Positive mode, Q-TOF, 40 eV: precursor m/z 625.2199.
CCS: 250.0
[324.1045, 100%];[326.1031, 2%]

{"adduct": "[2M+Na]+", "neutral_mass": "301.1148", "formula": "C14H20FNO3S", "precursor_ion": "C28H40F2N2NaO6S2+"}
